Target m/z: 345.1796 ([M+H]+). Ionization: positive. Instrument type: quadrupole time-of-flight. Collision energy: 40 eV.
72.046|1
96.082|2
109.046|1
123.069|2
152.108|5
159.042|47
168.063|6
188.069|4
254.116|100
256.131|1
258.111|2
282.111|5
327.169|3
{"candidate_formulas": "C17H23F3N2O2 (+3.4 ppm), C14H30ClFN2O2S (+6.6 ppm), C15H31F2O2PS (-7.9 ppm); 48 CHNOPSFCl formulas within 10 ppm", "formula": "C17H23F3N2O2", "smiles": "CN(C)C(=O)CC1(O)CCCN(Cc2ccccc2C(F)(F)F)C1"}
